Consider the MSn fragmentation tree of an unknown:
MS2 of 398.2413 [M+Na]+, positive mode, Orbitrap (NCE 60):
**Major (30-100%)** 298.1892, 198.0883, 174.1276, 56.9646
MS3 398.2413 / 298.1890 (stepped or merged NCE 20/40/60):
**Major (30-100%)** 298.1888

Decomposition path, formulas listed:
C21H33N3NaO3+, minus C5H8O2 gives C16H25N3NaO+
{"formula": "C21H33N3O3", "smiles": "CN(C)N(C)C(=O)C1(Cc2ccccc2)CCCN(C(=O)OC(C)(C)C)C1"}
